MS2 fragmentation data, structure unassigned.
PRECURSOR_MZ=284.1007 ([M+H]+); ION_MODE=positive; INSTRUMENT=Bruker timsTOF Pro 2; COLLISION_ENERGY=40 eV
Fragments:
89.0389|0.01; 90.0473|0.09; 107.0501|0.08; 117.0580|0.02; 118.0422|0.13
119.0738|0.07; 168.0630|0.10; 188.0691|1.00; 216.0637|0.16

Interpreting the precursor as [M+H]+ gives M = 284.1007 - 1.0073, i.e. 283.0934 Da.
Of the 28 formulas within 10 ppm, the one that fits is C13H12F3N3O (+0.6 ppm, RDBE 8).
What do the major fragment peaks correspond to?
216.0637 C10H9F3NO+, loss of C3H4N2
188.0691 C9H9F3N+, loss of C4H4N2O
107.0501 C7H7O+, loss of C6H6F3N3
Annotation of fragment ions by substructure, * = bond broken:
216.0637 *Cc1ccc(C(=O)NCC(F)(F)F)cc1
107.0501 *C(=O)c1ccc(*)cc1
Our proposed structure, O=C(NCC(F)(F)F)c1ccc(Cn2cccn2)cc1, matches the formula C13H12F3N3O.
